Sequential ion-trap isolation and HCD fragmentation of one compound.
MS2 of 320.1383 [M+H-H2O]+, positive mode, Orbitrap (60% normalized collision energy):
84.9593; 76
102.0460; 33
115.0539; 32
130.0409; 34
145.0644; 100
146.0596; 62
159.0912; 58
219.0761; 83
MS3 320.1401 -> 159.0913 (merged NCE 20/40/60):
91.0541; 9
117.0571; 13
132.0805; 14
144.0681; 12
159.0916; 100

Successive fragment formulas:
C19H18N3O2+ -(C9H7NO2)-> C10H11N2+
What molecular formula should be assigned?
C19H19N3O3
Report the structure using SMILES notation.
COc1cccc(-c2cc(C(=O)Nc3cc(CO)ccc3C)[nH]n2)c1
